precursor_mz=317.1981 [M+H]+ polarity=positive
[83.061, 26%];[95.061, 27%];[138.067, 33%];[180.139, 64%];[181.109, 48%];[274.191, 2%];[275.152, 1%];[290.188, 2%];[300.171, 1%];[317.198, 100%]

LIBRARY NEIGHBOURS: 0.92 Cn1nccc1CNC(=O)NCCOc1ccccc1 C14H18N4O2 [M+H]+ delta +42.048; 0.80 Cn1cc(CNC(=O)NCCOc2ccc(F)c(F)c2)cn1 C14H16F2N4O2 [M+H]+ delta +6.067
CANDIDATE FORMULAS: C17H24N4O2 (+2.8 ppm), C16H29ClN2O2 (-2.9 ppm), C12H24F4N4O (+7.0 ppm); 19 CHNOPSFCl formulas within 10 ppm
FORMULA: C17H24N4O2
FRAGMENTS: 181.109 C8H13N4O+; 180.139 C11H18NO+; 138.067 C6H8N3O+; 95.061 C5H7N2+; 83.061 C4H7N2+
SMILES: CC(C)c1ccccc1OCCNC(=O)NCc1ccnn1C
INSTRUMENT: Bruker timsTOF Pro 2
COLLISION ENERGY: 20 eV
CCS: 174.5
